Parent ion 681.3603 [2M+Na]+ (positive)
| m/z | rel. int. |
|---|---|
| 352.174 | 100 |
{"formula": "C17H23N5O2", "fragments": "352.174 C17H23N5NaO2+", "instrument": "Bruker timsTOF Pro 2", "collision_energy": "40 eV", "ccs": "244.7"}
